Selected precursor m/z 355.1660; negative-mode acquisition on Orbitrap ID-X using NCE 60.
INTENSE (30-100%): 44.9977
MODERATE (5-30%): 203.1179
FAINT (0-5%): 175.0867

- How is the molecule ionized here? [M+HCOO]-
- Molecular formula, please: C19H22N2O2
- Give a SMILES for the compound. O=C(NC(c1ccccc1)C(O)c1ccccc1)C1CCCN1
